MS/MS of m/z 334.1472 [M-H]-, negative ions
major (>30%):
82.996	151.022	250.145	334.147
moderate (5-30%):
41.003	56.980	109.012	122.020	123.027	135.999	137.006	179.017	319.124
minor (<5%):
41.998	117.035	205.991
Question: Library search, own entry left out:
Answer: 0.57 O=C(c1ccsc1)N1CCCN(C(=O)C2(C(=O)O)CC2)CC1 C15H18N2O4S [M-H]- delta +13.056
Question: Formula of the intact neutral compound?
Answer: C18H25NO3S
Question: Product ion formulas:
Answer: 250.145 C14H20NO3-; 151.022 C8H7OS-; 82.996 C4H3S-
Question: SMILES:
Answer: CCCCC(CC)CN1C(=O)C(O)=C(C(C)=O)C1c1cccs1
Question: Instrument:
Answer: Orbitrap ID-X, MSn scans merged into one pseudo-MS2
Question: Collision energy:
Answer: merged NCE 20/40/45/60
